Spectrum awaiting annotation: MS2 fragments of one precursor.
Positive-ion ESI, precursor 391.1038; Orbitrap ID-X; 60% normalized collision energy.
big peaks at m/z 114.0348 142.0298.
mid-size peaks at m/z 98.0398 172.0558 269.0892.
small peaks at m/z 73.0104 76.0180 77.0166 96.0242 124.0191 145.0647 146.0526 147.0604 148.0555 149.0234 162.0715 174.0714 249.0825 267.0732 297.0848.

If [M+H]+ is correct, the neutral compound is 391.1038 - 1.0073 = 390.0965 Da.
Of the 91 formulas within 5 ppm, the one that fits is C18H16F2N4O2S (+0.8 ppm, RDBE 12).
My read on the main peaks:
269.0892 C16H11F2N2+, loss of C2H6N2O2S
172.0558 C11H7FN+, loss of C7H10FN3O2S
148.0555 C9H7FN+, loss of C9H10FN3O2S
98.0398 C5H5FN+, loss of C13H12FN3O2S
77.0166 CH5N2S+, loss of C17H12F2N2O2
Structural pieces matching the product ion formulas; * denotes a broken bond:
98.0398 *c1ccc(F)cn1
77.0166 *N=C(N)S*
Spectrum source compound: NC1=NC2(c3cc(NC(=O)c4ccc(F)cn4)ccc3F)COCC2CS1, C18H16F2N4O2S.
